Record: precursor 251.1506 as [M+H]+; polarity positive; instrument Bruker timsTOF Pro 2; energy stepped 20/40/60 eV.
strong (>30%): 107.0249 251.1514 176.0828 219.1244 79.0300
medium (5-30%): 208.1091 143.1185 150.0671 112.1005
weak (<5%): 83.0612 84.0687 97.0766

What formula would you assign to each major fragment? 219.1244 C11H15N4O+; 176.0828 C9H10N3O+; 107.0249 C5H3N2O+. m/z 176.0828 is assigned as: C9H10N3O+. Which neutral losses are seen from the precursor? CH4O (methanol) to 219.1244. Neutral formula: C12H18N4O2. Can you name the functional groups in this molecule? amide, methoxy, tertiary amine, piperazine, pyrimidine. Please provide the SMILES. COCCN1CCN(C(=O)c2cncnc2)CC1.
